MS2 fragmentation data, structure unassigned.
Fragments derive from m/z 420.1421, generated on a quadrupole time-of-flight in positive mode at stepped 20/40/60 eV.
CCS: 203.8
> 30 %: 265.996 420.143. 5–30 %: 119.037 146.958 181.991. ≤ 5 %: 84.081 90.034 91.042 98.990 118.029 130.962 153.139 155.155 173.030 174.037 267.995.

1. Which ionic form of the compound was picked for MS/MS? [M+H]+
2. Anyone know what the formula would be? C20H25N3O3S2
3. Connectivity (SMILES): O=C(c1ccc(NS(=O)(=O)c2cccs2)cc1)N1CCC(N2CCCC2)CC1
